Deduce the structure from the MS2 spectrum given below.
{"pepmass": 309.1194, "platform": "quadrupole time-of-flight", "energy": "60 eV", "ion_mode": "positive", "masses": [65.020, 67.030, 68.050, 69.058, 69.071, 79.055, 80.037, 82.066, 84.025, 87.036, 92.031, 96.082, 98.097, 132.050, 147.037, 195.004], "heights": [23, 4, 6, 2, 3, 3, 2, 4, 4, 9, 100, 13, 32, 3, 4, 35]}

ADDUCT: [M+H]+
FORMULA: C11H18F2N4O2S
GROUPS: secondary amine, sulfonamide, pyrrolidine, pyrazole
SMILES: O=S(=O)(NCCC1CCNC1)c1cnn(CC(F)F)c1
